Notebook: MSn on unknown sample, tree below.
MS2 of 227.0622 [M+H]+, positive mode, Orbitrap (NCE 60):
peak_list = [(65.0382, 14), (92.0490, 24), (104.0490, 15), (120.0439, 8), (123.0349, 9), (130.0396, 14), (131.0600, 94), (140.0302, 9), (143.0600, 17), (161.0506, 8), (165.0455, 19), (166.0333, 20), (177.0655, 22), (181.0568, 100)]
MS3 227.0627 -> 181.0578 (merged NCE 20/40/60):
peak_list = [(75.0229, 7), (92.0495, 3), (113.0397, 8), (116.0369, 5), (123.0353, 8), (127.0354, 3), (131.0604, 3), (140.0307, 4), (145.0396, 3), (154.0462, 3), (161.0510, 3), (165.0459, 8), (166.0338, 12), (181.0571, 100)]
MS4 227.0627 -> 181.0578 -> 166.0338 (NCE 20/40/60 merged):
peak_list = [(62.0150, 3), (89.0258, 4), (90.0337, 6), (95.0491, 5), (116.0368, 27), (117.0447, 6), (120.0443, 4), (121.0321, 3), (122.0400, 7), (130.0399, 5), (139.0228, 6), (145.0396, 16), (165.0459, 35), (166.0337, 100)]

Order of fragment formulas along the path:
C10H9F2N2O2+ -(CH2O2)-> C9H7F2N2+ -(CH3)-> C8H4F2N2+
FORMULA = C10H8F2N2O2
SMILES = c1(C(F)(F)C(=O)O)nc2ccccc2n1C
NAME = 2,2-difluoro-2-(1-methyl-1H-1,3-benzodiazol-2-yl)acetic acid
